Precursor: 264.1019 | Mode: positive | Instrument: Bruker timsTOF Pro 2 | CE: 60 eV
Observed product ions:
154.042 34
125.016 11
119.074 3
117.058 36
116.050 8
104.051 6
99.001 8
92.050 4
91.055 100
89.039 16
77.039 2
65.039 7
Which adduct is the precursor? [M+H]+. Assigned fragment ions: 154.042 C8H9ClN+, 117.058 C8H7N+, 91.055 C7H7+. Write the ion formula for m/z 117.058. C8H7N+. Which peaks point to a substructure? 125.016 = chlorobenzyl. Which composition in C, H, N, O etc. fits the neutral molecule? C12H14ClN5. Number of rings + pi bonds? 8. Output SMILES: Cc1cccc(Cl)c1NCc1nnnn1C1CC1.
